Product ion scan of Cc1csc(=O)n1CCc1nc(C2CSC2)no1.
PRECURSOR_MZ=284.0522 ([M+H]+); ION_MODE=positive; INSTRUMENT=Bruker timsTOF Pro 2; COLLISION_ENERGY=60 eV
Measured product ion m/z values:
over 30%: 73.0107 [C3H5S+]; 115.0329 [C4H7N2S+]; 116.0168 [C4H6NOS+]. 5 to 30%: 82.0529 [C4H6N2+]; 88.0215 [C3H6NS+]; 98.0061 [C4H4NS+]; 100.0218 [C4H6NS+]; 127.0329 [C5H7N2S+].
CCS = 154.0
